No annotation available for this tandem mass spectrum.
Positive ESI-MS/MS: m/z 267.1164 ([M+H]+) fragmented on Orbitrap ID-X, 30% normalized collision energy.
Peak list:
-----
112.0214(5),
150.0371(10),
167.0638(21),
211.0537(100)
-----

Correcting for [M+H]+, the parent compound comes out at 267.1164 - 1.0073 = 266.1091 Da.
Mass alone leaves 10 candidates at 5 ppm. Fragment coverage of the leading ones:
C13H18N2O2S +0.8 ppm, 100%
C21H14 -1.6 ppm, 73%
C12H20ClFO3 +2.3 ppm, 89%
Fragment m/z 150.0371 (C8H8NS+) is derivable from C13H18N2O2S only; C12H20ClFO3 lacks the atoms for it.
Preferred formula C13H18N2O2S -- +0.8 ppm, RDBE 6, strongest fragment support.
Fragment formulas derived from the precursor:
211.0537 C9H11N2O2S+, loss of butene (C4H8)
167.0638 C8H11N2S+, loss of a Boc group, as isobutene + CO2 (C5H8O2)
150.0371 C8H8NS+, loss of C5H11NO2
112.0214 C5H6NS+, loss of C8H13NO2
Rough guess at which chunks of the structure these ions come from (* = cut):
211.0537 *OC(=O)N1CC(Sc2ccccn2)C1
167.0638 *N1CC(Sc2ccccn2)C1
150.0371 *CC(C*)Sc1ccccn1
112.0214 *Sc1ccccn1
Thus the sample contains TERT-BUTYL 3-(PYRIDIN-2-YLTHIO)AZETIDINE-1-CARBOXYLATE (C13H18N2O2S), drawn as CC(C)(C)OC(=O)N1CC(Sc2ccccn2)C1.
